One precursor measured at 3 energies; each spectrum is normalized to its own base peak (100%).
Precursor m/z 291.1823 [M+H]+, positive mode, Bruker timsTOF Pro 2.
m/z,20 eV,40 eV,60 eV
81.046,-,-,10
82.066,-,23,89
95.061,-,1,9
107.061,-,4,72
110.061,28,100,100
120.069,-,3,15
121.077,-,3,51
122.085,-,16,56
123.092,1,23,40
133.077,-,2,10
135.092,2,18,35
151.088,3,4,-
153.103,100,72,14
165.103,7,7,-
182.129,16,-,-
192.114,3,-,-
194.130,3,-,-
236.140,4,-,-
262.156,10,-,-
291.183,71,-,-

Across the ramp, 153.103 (C8H13N2O+) is the base peak at the low end and 110.061 (C6H8NO+) at the high end.
Fragments	182.129 C9H16N3O+; 153.103 C8H13N2O+; 135.092 C8H11N2+; 123.092 C7H11N2+; 122.085 C7H10N2+; 121.077 C7H9N2+; 120.069 C7H8N2+; 110.061 C6H8NO+
Formula	C15H22N4O2
Name	[(2-ethyl-1,3-oxazol-5-yl)methyl]({[(2R,3S)-2-(1-methyl-1H-imidazol-2-yl)oxolan-3-yl]methyl})amine
Smiles	CCc1ncc(CNCC2CCOC2c2nccn2C)o1
